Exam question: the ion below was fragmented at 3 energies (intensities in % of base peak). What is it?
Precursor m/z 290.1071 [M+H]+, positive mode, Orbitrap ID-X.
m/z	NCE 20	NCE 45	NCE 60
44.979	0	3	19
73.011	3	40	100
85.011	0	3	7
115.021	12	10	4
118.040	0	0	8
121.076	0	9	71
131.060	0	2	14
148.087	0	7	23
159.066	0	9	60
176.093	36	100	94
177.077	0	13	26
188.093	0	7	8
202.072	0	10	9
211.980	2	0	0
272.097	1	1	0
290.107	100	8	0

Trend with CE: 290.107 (C13H16N5OS+) dominant early, 73.011 (C3H5S+) dominant late.
Main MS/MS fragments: 176.093 C8H10N5+, 159.066 C8H7N4+, 131.060 C8H7N2+, 121.076 C7H9N2+, 115.021 C5H7OS+, 73.011 C3H5S+, 44.979 CHS+
What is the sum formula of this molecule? C13H15N5OS
Structural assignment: Cc1nc(-c2ccnc(NC(=O)CC3CSC3)c2)n[nH]1
